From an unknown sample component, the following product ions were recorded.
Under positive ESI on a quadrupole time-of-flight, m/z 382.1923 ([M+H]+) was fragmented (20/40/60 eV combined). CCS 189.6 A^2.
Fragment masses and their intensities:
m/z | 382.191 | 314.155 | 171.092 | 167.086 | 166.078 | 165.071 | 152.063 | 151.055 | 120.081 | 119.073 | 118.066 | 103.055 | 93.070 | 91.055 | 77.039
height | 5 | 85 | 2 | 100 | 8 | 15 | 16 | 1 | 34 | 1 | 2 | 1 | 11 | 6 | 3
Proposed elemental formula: C25H23N3O
Suggested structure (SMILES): O=C(NCc1ccc(Cn2cccn2)cc1)C(c1ccccc1)c1ccccc1
